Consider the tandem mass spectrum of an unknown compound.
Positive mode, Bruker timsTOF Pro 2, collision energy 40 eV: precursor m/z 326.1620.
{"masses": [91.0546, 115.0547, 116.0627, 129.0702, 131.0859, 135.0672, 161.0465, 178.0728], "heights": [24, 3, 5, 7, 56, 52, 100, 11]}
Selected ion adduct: [M+H]+. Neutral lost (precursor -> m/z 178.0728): C10H12O. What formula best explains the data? C17H19N5O2. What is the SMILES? O=C(Nc1nc2ccccn2n1)NC(CCCO)c1ccccc1. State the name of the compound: 1-(4-hydroxy-1-phenylbutyl)-3-{[1,2,4]triazolo[1,5-a]pyridin-2-yl}urea.
